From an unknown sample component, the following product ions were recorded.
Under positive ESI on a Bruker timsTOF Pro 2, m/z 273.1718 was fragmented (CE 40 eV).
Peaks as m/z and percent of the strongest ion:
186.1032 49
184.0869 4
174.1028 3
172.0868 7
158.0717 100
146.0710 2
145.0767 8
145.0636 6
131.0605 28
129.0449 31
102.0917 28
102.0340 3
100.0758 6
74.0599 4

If [M+H]+ is correct, the neutral compound is 273.1718 - 1.0073 = 272.1645 Da.
11 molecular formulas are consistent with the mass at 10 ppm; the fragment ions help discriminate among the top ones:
C12H21FN4O2 -1.2 ppm, 14%
C15H20N4O +3.0 ppm, 96%
C13H25N2O2P -3.1 ppm, 14%
C10H20F4N4 +7.8 ppm, 21%
Most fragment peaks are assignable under C15H20N4O, so it is kept (+3.0 ppm, RDBE 8).
Given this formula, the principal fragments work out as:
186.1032 C11H12N3+, loss of C4H9NO
172.0868 C10H10N3+, loss of C5H11NO
158.0717 C9H8N3+, loss of C6H13NO
131.0605 C8H7N2+, loss of C7H14N2O
129.0449 C8H5N2+, loss of C7H16N2O
102.0917 C5H12NO+, loss of C10H9N3
100.0758 C5H10NO+, loss of C10H11N3
The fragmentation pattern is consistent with OCCN1CCCN(c2cnc3ccccc3n2)CC1, formula C15H20N4O.
